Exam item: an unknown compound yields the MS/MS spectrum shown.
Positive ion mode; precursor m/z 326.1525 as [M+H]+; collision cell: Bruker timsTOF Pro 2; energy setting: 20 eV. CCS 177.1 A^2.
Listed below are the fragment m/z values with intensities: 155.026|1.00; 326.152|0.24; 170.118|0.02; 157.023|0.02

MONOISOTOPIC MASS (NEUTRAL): 325.1445. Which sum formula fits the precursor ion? C17H25ClNO3+. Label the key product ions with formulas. 155.026 C8H8ClO+. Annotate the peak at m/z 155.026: C8H8ClO+. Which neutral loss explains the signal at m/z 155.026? C9H17NO2. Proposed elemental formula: C17H24ClNO3. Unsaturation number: 6. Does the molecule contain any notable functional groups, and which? alcohol, methoxy, tertiary amine, benzene ring, morpholine, aryl chloride. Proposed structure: COc1ccc(CN2CCOCC2C2CCCC2O)cc1Cl. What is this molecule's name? 2-{4-[(3-chloro-4-methoxyphenyl)methyl]morpholin-3-yl}cyclopentan-1-ol.
